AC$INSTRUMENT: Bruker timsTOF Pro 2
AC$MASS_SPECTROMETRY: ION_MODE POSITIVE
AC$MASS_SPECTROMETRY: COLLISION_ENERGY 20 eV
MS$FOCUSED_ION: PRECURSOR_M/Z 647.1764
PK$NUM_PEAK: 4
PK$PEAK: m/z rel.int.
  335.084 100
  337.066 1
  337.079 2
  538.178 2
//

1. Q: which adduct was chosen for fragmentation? [2M+Na]+
2. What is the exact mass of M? 312.0944
3. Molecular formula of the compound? C14H17FN2O3S
